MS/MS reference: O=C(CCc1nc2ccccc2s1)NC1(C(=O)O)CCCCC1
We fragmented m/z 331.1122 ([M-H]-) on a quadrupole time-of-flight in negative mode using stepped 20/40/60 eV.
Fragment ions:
# peak_mz | Rel. Int.
142.088 | 1.000
331.112 | 0.601
134.008 | 0.215
287.123 | 0.116
123.015 | 0.045
124.023 | 0.021
